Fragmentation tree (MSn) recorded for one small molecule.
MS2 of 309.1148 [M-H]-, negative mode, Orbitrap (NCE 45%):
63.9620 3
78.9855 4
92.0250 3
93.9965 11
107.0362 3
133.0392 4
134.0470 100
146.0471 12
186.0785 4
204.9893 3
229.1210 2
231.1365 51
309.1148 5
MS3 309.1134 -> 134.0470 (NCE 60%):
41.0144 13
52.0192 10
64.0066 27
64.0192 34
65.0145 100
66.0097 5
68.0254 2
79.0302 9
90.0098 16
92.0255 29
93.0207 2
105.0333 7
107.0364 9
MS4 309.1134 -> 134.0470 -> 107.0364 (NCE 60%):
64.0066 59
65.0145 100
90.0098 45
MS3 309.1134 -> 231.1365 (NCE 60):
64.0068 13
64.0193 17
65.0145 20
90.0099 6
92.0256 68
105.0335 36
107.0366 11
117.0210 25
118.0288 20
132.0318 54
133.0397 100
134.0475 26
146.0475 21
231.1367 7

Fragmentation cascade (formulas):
C12H17N6O2S- -(C7H13NO2S)-> C5H4N5- -(CHN)-> C4H3N4-
C12H17N6O2S- -(CH2O2S)-> C11H15N6-
Q: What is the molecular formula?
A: C12H18N6O2S
Q: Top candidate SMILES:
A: c12ncnc(NCC3CCN(S(C)(=O)=O)CC3)c1cn[nH]2
